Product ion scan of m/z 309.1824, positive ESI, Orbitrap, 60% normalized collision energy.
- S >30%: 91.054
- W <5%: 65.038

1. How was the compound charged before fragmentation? [M+H]+
2. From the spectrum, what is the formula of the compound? C17H20N6
3. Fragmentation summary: 91.054 C7H7+
4. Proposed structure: CC1CCN(c2ncnc3c2nnn3Cc2ccccc2)CC1
5. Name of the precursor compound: 3H-[1,2,3]Triazolo[4,5-d]pyrimidine, 7-(4-methyl-1-piperidinyl)-3-(phenylmethyl)-
